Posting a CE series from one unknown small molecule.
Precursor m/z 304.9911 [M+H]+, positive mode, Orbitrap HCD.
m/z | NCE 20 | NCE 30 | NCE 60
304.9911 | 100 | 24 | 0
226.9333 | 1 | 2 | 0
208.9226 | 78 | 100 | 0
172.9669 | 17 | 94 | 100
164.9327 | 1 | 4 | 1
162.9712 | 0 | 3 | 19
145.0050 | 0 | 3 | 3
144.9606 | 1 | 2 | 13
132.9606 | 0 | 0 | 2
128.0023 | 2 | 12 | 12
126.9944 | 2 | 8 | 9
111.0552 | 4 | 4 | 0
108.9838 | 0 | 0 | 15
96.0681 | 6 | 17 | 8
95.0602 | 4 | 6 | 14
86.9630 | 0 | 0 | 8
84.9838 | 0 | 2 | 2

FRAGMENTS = 208.9226 C6H3Cl2O2S+, 144.9606 C6H3Cl2+, 108.9838 C6H2Cl+, 96.0681 C5H8N2+, 95.0602 C5H7N2+
FORMULA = C11H10Cl2N2O2S
SMILES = Cc1cc(C)n(S(=O)(=O)c2cc(Cl)ccc2Cl)n1
